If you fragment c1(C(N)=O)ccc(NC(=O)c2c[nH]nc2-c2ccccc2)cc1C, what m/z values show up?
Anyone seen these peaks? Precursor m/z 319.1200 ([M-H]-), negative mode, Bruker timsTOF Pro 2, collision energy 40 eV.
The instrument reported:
106.067 ... 71% C7H8N-; 115.056 ... 8%; 131.062 ... 13% C8H7N2-; 143.062 ... 100% C9H7N2-; 149.073 ... 68% C8H9N2O-
Ion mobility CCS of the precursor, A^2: 182.3
